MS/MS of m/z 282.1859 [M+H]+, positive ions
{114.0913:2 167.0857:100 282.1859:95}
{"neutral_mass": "281.1780", "candidate_formulas": "C19H23NO (+2.3 ppm), C9H21F2N7O (+3.8 ppm), C11H27N3O3S (+4.7 ppm); 6 CHNOPSFCl formulas within 5 ppm", "formula": "C19H23NO", "class": "Benzene and substituted derivatives / Diphenylmethanes", "name": "diphenylpyraline", "smiles": "CN1CCC(OC(c2ccccc2)c2ccccc2)CC1", "instrument": "Orbitrap ID-X", "collision_energy": "NCE 20"}
